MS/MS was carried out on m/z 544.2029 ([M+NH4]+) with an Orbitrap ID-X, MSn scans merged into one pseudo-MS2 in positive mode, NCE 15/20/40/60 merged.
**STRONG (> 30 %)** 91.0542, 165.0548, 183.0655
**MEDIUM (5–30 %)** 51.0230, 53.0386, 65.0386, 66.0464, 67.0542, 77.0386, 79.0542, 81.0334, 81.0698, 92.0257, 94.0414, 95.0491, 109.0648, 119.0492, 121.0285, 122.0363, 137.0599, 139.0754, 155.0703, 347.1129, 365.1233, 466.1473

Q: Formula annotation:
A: C24H30O13
Q: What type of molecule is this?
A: Hydrolyzable tannins
Q: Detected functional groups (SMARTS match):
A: ester; alcohol; methoxy; glycoside; benzene ring; epoxide
Q: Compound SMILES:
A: COc1ccc(C(=O)OC2C3C=COC(OC4OC(CO)C(O)C(O)C4O)C3C3(CO)OC23)cc1OC
Q: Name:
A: 6-O-Veratroylcatalpol
Q: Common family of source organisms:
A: Plantaginaceae
